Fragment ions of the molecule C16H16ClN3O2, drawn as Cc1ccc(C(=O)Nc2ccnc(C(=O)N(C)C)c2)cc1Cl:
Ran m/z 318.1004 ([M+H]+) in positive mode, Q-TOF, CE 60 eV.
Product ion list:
# Peak m/z,RelativeIntensity
89.0391,14
94.0294,4
99.0001,8
125.0158,100
153.0108,72
